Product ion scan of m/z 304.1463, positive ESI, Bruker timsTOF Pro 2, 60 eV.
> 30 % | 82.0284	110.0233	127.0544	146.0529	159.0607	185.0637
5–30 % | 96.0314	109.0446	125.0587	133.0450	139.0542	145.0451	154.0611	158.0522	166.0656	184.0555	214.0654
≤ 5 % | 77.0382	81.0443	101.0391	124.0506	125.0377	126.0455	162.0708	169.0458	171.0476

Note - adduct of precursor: [M+H]+. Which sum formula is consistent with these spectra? C16H18FN3O2. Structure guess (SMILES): CCOc1cc(N2CC(O)CC2c2ccc(F)cc2)ncn1.
